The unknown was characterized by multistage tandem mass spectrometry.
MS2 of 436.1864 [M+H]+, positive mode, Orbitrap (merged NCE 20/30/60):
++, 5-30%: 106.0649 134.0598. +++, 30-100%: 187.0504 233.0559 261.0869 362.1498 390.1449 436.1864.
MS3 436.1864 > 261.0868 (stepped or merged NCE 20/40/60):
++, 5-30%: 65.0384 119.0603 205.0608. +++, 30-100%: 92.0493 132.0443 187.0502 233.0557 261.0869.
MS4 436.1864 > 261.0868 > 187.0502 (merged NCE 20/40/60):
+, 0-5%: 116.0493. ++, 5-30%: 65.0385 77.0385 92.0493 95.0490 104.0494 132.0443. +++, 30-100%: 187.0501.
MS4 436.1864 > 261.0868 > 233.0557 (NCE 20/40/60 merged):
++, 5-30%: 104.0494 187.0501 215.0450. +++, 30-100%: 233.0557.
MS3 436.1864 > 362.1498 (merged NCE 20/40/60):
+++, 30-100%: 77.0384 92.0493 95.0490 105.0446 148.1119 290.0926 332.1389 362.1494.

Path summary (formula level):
C24H26N3O5+ -(C11H13NO)-> C13H13N2O4+ -(C3H6O2)-> C10H7N2O2+
C24H26N3O5+ -(C11H13NO)-> C13H13N2O4+ -(C2H4)-> C11H9N2O4+
C24H26N3O5+ -(C3H6O2)-> C21H20N3O3+
{"formula": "C24H25N3O5", "smiles": "CCOC(=O)c1nn(-c2ccccc2)c(=O)cc1OCC(=O)Nc1ccc(C(C)C)cc1"}
